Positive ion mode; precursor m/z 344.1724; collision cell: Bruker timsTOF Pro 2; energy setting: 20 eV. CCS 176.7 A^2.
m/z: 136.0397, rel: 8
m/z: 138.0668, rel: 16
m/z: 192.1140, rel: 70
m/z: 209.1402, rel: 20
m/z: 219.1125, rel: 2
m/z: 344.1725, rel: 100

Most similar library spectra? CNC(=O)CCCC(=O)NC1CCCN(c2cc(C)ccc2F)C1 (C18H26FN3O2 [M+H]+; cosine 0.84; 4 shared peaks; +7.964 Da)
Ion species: [M+H]+
Formula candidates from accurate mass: C17H21N5O3 (+2.0 ppm), C12H22ClN9O (+4.5 ppm), C17H24ClF2N3 (+7.1 ppm); 42 CHNOPSFCl formulas within 10 ppm
MolecularFormula: C17H21N5O3
Determine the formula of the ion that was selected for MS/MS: C17H22N5O3+
Key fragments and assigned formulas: 209.1402 C10H17N4O+, 192.1140 C10H14N3O+, 138.0668 C6H8N3O+
What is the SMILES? Cc1ccnc(O)c1C(=O)NC1CCN(c2nccn(C)c2=O)CC1
